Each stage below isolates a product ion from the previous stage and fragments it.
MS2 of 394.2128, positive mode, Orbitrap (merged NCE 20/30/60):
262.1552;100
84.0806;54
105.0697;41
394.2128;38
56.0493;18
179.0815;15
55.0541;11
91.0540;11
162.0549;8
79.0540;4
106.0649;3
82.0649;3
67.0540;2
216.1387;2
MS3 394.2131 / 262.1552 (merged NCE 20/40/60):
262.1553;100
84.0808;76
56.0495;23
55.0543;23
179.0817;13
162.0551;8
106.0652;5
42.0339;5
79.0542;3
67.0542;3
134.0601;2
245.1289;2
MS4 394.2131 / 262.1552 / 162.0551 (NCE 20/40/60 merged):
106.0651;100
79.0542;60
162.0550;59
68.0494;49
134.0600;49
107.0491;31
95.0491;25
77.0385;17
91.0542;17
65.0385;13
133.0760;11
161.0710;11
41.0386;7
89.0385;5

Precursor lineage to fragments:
C23H28N3O3+, minus C9H8O gives C14H20N3O2+, minus C5H12N2 gives C9H8NO2+
{"adduct": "[M+H]+", "formula": "C23H27N3O3", "smiles": "O=C(NC1CCN(C(=O)CCc2ccccc2)CC1)c1cc(C2CC2)[nH]c(=O)c1"}
